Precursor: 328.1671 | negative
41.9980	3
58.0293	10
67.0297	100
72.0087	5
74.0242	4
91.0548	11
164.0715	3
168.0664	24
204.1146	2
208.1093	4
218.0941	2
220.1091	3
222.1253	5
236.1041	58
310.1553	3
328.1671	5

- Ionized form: [M-H]-
- what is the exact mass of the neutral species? 329.1739
- What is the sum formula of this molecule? C18H23N3O3
- formula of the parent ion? C18H22N3O3-
- Which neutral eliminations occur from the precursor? C7H8 (toluene) to 236.1041
- Can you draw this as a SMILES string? O=C(COCc1ccccc1)NC1CC(Cn2ccnc2)CC1O
- MS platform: Orbitrap ID-X
- Which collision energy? NCE 30%
